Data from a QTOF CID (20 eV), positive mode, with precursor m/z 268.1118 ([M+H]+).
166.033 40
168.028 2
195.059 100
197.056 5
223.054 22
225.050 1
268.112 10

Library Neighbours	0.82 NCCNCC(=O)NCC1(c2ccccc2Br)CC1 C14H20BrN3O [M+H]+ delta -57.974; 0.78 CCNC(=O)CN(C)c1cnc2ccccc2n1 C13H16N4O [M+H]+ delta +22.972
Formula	C12H17N3O2S
Neutral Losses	C2H7N (dimethylamine or ethylamine) to 223.054
Name	2-{[6-(ethylsulfanyl)pyridin-3-yl]formamido}-N,N-dimethylacetamide
Smiles	N(C)(C)C(=O)CNC(=O)c1ccc(SCC)nc1
